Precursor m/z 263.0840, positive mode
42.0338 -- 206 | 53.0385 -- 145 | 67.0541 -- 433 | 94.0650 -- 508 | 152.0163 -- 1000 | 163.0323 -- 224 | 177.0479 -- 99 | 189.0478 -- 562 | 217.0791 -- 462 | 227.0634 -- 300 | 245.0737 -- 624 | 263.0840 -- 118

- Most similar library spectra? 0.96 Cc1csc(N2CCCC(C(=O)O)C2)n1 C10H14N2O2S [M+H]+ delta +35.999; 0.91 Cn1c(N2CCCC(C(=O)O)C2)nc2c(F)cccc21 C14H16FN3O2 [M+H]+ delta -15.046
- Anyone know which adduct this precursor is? [M+H]+
- Molecular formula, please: C13H14N2O2S
- Identify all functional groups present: carboxylic acid; benzene ring; piperidine; thiazole
- Propose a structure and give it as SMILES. c1cccc2sc(N3CCCC(C(=O)O)C3)nc12
- Which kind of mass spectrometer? Orbitrap ID-X
- Energy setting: NCE 45%
